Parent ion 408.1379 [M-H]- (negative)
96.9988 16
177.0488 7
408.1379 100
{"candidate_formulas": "C15H17F6N7 (+0.5 ppm), C22H23N3O3S (-2.0 ppm), C14H24FN5O6S (+5.0 ppm); 78 CHNOPSFCl formulas within 5 ppm", "formula": "C22H23N3O3S", "smiles": "COc1cccc(C(=O)Nc2c3c(nn2-c2cc(C)cc(C)c2)CSC3)c1OC", "instrument": "Orbitrap ID-X, MSn scans merged into one pseudo-MS2", "collision_energy": "merged NCE 20/40/45/60"}
